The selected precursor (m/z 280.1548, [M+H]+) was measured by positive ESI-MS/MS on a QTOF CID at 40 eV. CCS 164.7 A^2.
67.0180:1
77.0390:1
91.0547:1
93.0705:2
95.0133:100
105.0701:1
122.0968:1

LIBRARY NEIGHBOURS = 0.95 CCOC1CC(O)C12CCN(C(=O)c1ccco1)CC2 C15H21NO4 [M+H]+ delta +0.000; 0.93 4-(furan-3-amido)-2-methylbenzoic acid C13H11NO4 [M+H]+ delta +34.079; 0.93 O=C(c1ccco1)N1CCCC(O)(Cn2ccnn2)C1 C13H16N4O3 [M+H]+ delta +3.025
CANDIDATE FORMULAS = C15H21NO4 (+1.7 ppm), C13H23F2NOS (+2.4 ppm), C13H18FN5O (-7.2 ppm); 13 CHNOPSFCl formulas within 10 ppm
FORMULA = C15H21NO4
GROUPS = amide; alcohol; piperidine; furan
SMILES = C1CN(C(=O)c2ccoc2)CCC12C(O)CC2OCC
